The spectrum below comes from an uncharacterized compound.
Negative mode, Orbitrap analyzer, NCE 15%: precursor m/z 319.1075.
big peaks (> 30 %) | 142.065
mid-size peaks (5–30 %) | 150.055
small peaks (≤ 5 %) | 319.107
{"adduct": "[M-H]-", "fragments": "150.055 C8H8NO2-, 142.065 C10H8N-", "formula": "C19H16N2O3", "smiles": "O=C(Nc1ccc2c(c1)OCCO2)Nc1cccc2ccccc12"}
